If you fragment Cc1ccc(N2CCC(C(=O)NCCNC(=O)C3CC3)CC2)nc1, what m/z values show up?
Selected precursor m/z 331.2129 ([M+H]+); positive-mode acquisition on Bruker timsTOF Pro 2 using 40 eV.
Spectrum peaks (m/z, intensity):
Ion m/z	abundance
92.0505	0.03
109.0769	0.10
112.0767	0.09
121.0768	1.00
135.0925	0.03
147.0929	0.18
159.0929	0.05
173.1083	0.17
175.0874	0.03
175.1235	0.60
185.1083	0.17
202.1347	0.02
203.1184	0.92
245.1769	0.03
246.1639	0.03
263.1876	0.03
331.2137	0.02
